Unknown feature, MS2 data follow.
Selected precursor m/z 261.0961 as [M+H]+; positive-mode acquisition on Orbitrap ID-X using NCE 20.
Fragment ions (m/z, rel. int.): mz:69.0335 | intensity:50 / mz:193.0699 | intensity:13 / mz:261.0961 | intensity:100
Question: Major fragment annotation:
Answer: 193.0699 C6H8F3N4+, 69.0335 C4H5O+
Question: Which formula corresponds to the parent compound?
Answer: C10H11F3N4O
Question: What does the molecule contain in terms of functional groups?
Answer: amide, trifluoromethyl
Question: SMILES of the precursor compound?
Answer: O=C(C1CC1)N1CCn2c(nnc2C(F)(F)F)C1
